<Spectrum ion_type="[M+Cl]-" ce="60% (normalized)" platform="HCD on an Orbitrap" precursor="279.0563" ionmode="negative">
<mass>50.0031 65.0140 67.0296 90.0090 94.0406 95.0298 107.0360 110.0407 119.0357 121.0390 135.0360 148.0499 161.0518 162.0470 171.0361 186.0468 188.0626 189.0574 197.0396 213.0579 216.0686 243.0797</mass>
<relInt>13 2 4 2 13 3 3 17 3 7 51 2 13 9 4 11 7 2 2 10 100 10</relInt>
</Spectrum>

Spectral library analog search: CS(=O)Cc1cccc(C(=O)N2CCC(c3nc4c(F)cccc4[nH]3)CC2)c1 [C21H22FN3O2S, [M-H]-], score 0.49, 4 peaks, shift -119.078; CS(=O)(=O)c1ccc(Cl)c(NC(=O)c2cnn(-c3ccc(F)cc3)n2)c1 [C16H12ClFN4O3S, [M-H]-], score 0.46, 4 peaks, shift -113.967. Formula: C11H9FN6. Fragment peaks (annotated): 243.0797 C11H8FN6-, 213.0579 C11H6FN4-, 110.0407 C6H5FN-. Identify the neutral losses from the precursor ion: ClH (hydrogen chloride) to 243.0797. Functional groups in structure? aniline nitrogen, benzene ring, pyrazole, pyrimidine, aryl fluoride. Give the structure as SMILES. Nc1ncnc2n[nH]c(Nc3ccc(F)cc3)c12.
